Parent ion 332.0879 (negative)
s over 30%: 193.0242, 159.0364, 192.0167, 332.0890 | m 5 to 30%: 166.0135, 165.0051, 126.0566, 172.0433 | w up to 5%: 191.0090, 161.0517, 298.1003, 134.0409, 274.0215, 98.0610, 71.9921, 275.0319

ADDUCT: [M-H]-
NEUTRAL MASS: 333.0947
CANDIDATE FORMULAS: C18H20ClNOS (-0.7 ppm), C16H16FN3O2S (+1.4 ppm), C8H12F5N7O2 (-6.3 ppm); 72 CHNOPSFCl formulas within 10 ppm
FORMULA: C16H16FN3O2S
RDBE: 10
SMILES: CCN1CC(C(=O)Nc2scnc2-c2ccc(F)cc2)CC1=O
INSTRUMENT: Bruker timsTOF Pro 2
COLLISION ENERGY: 40 eV
CCS: 177.2
